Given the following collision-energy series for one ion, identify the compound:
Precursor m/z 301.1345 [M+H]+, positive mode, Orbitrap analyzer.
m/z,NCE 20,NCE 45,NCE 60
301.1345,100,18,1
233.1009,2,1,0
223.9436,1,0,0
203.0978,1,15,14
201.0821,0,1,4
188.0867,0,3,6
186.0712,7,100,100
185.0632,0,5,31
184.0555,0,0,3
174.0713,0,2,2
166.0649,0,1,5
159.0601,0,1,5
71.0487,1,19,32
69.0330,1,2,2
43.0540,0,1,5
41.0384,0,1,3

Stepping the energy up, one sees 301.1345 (C17H18FN2O2+) lose its lead to 186.0712 (C12H9FN+).
1. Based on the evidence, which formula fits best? C17H17FN2O2
2. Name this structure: N-{[2-(4-FLUOROPHENYL)PYRIDIN-3-YL]METHYL}OXOLANE-2-CARBOXAMIDE
3. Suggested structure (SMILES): O=C(NCc1cccnc1-c1ccc(F)cc1)C1CCCO1
